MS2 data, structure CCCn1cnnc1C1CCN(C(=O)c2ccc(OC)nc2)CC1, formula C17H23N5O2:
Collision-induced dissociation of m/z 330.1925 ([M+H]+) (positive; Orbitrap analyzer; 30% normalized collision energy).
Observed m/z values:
# MZ|Int.|Ion
70.0648|3|C4H8N+
82.0646|2|C5H8N+
133.0643|5|
136.0389|100|C7H6NO2+
173.1068|4|C11H13N2+
193.1446|7|C10H17N4+
221.1397|7|C11H17N4O+
243.1131|12|
330.1924|25|C17H24N5O2+
